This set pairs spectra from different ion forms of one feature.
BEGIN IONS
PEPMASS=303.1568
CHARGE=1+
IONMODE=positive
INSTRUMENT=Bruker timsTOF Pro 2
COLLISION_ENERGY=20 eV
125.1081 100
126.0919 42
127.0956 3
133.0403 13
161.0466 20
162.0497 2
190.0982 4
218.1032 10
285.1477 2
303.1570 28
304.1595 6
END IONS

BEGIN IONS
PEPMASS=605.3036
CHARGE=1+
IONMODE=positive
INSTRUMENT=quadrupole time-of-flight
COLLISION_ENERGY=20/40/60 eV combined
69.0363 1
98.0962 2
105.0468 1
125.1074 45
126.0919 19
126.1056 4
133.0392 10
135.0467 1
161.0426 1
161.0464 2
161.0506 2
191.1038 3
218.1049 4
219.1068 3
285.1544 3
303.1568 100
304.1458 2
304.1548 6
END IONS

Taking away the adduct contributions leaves 302.1495 from 303.1568 as [M+H]+, 302.1482 from 605.3036 as [2M+H]+.
- Assigned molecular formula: C14H18N6O2
- Peak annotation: from the [2M+H]+ precursor, 303.1568 C14H19N6O2+, 218.1049 C10H12N5O+, 133.0392 C7H5N2O+, 126.0919 C7H12NO+, 125.1074 C7H13N2+
- SMILES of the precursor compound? CC(CN1CCCC1=O)NC(=O)c1cnc2c(c1)nnn2C
